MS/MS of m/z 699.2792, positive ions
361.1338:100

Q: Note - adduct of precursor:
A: [2M+Na]+
Q: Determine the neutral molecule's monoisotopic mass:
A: 338.1442
Q: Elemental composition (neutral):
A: C17H20F2N2O3
Q: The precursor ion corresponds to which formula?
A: C34H40F4N4NaO6+
Q: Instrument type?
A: Bruker timsTOF Pro 2
Q: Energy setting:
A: 40 eV
Q: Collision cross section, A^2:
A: 256.2
